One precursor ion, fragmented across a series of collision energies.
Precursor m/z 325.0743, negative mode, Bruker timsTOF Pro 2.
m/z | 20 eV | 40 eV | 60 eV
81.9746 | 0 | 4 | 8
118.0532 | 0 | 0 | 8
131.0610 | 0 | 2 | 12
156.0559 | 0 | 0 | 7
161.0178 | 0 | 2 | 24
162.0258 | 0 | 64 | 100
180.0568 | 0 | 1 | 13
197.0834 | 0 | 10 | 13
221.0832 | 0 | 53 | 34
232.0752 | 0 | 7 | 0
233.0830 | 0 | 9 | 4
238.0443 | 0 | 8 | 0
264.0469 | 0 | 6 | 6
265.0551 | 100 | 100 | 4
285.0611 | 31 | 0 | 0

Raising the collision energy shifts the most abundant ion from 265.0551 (C14H9N4S-) to 162.0258 (C8H6N2S-).
ADDUCT: [M-H]-
FRAGMENTS: 285.0611 C14H10FN4S-, 265.0551 C14H9N4S-, 162.0258 C8H6N2S-, 161.0178 C8H5N2S-, 131.0610 C8H7N2-
FORMULA: C14H13F3N4S
SMILES: c1cn(CC(F)(F)F)c(CSc2nc3cc(C)ccc3[nH]2)n1
